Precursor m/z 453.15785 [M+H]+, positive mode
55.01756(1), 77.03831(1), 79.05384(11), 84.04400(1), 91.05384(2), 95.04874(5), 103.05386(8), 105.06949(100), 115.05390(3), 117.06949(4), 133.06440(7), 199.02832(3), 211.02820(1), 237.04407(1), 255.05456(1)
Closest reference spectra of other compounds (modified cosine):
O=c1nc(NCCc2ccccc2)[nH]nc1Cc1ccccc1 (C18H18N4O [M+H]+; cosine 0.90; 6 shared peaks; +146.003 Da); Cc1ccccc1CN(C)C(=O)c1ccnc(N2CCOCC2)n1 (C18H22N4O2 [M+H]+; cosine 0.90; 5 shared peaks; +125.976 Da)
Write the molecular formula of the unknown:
C23H24N4O4S
Molecular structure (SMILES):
Cn1c(=O)[nH]c(=O)c2c1nc(SCCc1ccccc1)n2CC(O)COc1ccccc1
Which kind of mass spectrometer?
Orbitrap ID-X
Collision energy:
60% (normalized)
